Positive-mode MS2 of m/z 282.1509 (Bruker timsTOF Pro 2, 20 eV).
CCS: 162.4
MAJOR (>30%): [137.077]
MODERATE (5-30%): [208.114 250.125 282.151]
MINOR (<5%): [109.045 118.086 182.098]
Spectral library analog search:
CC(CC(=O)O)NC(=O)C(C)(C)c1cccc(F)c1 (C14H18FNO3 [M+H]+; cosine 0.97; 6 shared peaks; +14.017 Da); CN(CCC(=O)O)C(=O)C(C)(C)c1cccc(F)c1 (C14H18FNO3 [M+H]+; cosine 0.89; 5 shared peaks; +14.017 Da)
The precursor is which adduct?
[M+H]+
If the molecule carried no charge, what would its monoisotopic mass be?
281.1427
Molecular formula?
C15H20FNO3
Compound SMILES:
c1cc(F)ccc1C(C)(C)C(=O)NC(C)CC(=O)OC
What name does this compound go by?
methyl 3-[2-(4-fluorophenyl)-2-methylpropanamido]butanoate
